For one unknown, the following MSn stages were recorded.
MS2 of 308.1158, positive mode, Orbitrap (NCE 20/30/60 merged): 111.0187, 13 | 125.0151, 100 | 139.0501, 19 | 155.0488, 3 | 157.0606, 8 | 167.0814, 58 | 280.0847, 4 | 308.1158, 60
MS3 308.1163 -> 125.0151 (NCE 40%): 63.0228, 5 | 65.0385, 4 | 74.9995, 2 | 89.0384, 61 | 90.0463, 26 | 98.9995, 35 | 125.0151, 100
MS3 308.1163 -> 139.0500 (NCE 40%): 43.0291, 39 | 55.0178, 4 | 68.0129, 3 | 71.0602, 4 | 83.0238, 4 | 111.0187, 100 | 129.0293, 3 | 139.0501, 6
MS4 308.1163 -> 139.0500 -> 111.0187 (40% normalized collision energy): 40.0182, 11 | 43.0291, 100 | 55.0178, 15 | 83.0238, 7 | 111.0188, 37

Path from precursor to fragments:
C15H19ClN3O2+ -(C8H13N3O2)-> C7H6Cl+
C15H19ClN3O2+ -(C9H12ClN)-> C6H7N2O2+ -(C2H4)-> C4H3N2O2+
Adduct	[M+H]+
Formula	C15H18ClN3O2
Smiles	CCOc1nn(CC)cc1C(=O)NCc1ccc(Cl)cc1
